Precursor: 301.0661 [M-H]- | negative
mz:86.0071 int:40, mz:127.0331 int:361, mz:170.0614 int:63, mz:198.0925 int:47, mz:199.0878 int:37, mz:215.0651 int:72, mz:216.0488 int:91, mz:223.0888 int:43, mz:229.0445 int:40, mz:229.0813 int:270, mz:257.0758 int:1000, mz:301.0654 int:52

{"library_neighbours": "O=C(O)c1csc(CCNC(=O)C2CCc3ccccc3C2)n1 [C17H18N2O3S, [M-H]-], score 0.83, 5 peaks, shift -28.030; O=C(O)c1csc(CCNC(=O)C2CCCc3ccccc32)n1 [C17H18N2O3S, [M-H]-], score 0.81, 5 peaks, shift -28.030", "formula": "C15H14N2O3S", "rdbe": "10", "smiles": "O=C(O)c1csc(CCNC(=O)C2Cc3ccccc32)n1", "name": "2-[2-({bicyclo[4.2.0]octa-1,3,5-trien-7-yl}formamido)ethyl]-1,3-thiazole-4-carboxylic acid", "instrument": "Bruker timsTOF Pro 2", "collision_energy": "20 eV", "ccs": "172.2"}
